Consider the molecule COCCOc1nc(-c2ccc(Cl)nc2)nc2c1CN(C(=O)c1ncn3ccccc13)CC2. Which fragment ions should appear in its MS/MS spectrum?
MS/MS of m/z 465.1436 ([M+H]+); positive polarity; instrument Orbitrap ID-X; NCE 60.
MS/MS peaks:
LARGE (above 30% of base peak): 145.040 [C8H5N2O+],163.050 [C8H7N2O2+]. MEDIUM (5-30%): 117.045 [C7H5N2+],135.055 [C7H7N2O+]. SMALL (below 5%): 59.049 [C3H7O+],65.038,80.049 [C5H6N+],90.034,108.044,218.049 [C11H9ClN3+],234.044 [C11H9ClN3O+].
